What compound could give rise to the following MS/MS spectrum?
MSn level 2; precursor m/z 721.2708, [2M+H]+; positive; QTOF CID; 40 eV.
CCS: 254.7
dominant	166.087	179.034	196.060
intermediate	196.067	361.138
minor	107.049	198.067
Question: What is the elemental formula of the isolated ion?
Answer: C36H41N4O12+
Question: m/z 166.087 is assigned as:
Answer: C9H12NO2+
Question: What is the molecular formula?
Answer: C18H20N2O6
Question: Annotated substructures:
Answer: carboxylic acid, amide, benzene ring
Question: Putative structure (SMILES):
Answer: Cc1cc(C2(NC(=O)c3ccc(OCC(=O)O)cc3)CCOCC2)on1
